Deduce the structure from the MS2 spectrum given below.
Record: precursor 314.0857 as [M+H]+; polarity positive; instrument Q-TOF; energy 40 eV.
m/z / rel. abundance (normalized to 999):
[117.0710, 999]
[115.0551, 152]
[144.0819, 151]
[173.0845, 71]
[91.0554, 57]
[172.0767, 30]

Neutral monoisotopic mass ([M+H]+): 314.0857 - 1.0073 = 313.0784 Da
Accurate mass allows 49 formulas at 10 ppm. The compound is C17H15NO3S (+3.7 ppm, 11 rings plus double bonds).
Annotated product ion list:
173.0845 C11H11NO+, loss of C6H5O2S
144.0819 C10H10N+, loss of C7H6O3S
91.0554 C7H7+, loss of C10H9NO3S
Suggested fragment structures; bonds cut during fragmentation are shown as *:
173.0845 *Cc1coc(-c2ccc(C)cc2)n1
91.0554 *c1ccc(C)cc1
Matched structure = 4-[(benzenesulfonyl)methyl]-2-(4-methylphenyl)-1,3-oxazole, C17H15NO3S, Cc1ccc(-c2nc(CS(=O)(=O)c3ccccc3)co2)cc1
